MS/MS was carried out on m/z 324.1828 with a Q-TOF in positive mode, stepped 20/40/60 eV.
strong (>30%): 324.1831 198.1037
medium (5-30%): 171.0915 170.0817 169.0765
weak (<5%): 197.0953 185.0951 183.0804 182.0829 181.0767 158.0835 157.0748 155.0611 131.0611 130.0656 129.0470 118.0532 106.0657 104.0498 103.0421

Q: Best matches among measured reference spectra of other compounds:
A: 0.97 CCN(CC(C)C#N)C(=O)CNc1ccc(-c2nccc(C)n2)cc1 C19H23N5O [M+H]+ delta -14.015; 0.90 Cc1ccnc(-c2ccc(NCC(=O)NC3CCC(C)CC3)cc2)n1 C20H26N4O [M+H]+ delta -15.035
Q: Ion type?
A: [M+H]+
Q: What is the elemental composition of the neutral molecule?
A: C18H21N5O
Q: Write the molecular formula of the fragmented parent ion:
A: C18H22N5O+
Q: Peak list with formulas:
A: 198.1037 C12H12N3+, 182.0829 C12H10N2+, 171.0915 C11H11N2+, 169.0765 C11H9N2+
Q: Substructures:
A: amide, aniline nitrogen, nitrile, benzene ring, pyrimidine
Q: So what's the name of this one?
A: N-(2-cyanoethyl)-N-ethyl-2-{[4-(4-methylpyrimidin-2-yl)phenyl]amino}acetamide
Q: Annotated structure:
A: CCN(CCC#N)C(=O)CNc1ccc(-c2nccc(C)n2)cc1
